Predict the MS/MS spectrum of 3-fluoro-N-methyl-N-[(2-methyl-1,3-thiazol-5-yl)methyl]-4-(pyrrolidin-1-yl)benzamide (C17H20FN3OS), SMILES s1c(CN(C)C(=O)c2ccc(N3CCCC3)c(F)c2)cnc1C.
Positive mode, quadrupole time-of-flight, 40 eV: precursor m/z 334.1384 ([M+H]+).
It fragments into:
peak_list:
  112.0220: 15  # C5H6NS+
  164.0876: 13  # C10H11FN+
  192.0829: 100  # C11H11FNO+
